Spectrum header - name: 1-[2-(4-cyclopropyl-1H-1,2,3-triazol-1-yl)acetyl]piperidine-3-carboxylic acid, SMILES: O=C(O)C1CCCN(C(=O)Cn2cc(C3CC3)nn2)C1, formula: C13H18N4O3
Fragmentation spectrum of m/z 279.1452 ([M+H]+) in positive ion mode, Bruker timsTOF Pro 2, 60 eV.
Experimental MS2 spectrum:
+++, over 30% at m/z 82.065 84.081 99.044 142.086.
++, 5 to 30% at m/z 67.042 67.054 68.049 71.049 80.049 81.033 94.065 96.081 100.075 110.061 112.076 114.091.
Ion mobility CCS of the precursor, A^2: 165.5
